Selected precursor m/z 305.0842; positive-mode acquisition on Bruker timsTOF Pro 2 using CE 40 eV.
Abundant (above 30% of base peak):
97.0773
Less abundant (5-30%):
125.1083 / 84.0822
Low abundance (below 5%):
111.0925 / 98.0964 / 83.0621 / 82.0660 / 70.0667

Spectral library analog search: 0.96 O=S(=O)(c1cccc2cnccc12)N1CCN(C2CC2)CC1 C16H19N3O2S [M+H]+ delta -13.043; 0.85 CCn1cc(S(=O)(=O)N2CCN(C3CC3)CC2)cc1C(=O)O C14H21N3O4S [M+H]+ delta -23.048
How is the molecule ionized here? [M+H]+
So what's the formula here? C11H17ClN4O2S
Putative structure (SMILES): Cn1ncc(Cl)c1S(=O)(=O)N1CCN(C2CC2)CC1
